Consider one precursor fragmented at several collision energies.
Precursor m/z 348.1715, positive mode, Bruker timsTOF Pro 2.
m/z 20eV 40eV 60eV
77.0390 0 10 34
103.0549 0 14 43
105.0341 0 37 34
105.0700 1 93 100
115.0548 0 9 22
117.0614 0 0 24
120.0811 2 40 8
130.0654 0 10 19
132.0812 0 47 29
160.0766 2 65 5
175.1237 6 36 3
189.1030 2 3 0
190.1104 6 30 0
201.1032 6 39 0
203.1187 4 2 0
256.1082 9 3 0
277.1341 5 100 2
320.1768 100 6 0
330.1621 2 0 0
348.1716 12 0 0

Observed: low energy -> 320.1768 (C20H22N3O+) base peak; high energy -> 105.0700 (C8H9+) base peak.
1. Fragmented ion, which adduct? [M+H]+
2. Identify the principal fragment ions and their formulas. 320.1768 C20H22N3O+, 277.1341 C18H17N2O+, 201.1032 C12H13N2O+, 190.1104 C11H14N2O+, 175.1237 C11H15N2+, 160.0766 C10H10NO+, 132.0812 C9H10N+, 130.0654 C9H8N+
3. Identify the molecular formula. C21H21N3O2
4. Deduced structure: Cc1ccccc1C1C(=O)NCCN1Cc1cc(-c2ccccc2)on1
